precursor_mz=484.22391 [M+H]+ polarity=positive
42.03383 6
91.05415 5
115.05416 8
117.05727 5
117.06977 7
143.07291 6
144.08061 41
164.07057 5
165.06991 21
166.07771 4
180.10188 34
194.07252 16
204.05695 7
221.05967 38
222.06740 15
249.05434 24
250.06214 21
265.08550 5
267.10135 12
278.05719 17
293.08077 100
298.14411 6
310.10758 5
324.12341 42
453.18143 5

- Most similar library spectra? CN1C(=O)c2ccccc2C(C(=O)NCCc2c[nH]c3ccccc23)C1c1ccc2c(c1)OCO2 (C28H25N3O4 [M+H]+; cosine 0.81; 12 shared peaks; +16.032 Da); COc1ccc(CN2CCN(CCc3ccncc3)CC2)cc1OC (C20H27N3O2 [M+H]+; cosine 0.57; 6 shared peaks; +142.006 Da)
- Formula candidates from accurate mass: C19H33ClF3N7S (+1.6 ppm), C29H29N3O4 (+1.7 ppm), C20H36Cl2FN5O3 (-2.7 ppm), C17H29F4N9OS (+3.0 ppm), C30H30FN3S (+4.5 ppm); 104 CHNOPSFCl formulas within 5 ppm
- Formula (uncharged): C29H29N3O4
- What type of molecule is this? Isoquinolones and derivatives
- Functional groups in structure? amide, lactam, methoxy, benzene ring, indole
- Annotation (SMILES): COc1ccc(C2C(C(=O)NCCc3c[nH]c4ccccc34)c3ccccc3C(=O)N2C)cc1OC
- MS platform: Orbitrap ID-X, MSn scans merged into one pseudo-MS2
- Energy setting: NCE 20/30/40/60 merged
